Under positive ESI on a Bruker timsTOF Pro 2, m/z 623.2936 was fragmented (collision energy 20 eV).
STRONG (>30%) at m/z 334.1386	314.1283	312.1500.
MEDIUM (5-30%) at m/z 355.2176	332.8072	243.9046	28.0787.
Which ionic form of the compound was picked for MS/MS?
[2M+H]+
Molecular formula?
C15H19F2N3O2
